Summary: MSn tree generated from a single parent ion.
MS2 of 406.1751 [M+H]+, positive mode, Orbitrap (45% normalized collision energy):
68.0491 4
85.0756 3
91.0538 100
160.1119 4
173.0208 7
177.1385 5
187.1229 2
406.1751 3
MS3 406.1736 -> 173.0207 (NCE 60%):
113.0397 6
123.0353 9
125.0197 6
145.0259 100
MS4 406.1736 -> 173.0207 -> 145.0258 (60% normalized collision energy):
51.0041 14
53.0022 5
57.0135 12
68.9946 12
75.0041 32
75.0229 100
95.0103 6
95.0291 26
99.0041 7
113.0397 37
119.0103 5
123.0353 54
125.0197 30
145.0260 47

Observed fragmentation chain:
C21H23F3N3O2+ -(C13H19N3O)-> C8H4F3O+ -(CO)-> C7H4F3+
Formula	C21H22F3N3O2
Smiles	O=C(CNC(=O)c1cccc(C(F)(F)F)c1)NC1CCN(Cc2ccccc2)C1
